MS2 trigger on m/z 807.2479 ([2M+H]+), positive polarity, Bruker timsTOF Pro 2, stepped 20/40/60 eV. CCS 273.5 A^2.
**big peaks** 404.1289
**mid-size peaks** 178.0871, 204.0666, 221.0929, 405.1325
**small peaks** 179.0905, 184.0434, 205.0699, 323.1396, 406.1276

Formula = C19H21N3O5S
Groups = amide; methoxy; sulfonamide; benzene ring; indole
Smiles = c1c(C(=O)NC(C)c2cccc(S(N)(=O)=O)c2)[nH]c2c(OC)cc(OC)cc12
